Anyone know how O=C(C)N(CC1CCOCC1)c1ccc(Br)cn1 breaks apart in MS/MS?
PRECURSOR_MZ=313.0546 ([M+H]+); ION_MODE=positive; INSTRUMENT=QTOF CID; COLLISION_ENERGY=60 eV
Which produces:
- mid (5-30%): 105.0473 [C6H5N2+]
- high (above 30% of base peak): 69.0688 [C5H9+], 155.9445 [C5H3BrN+], 184.9726 [C6H6BrN2+]
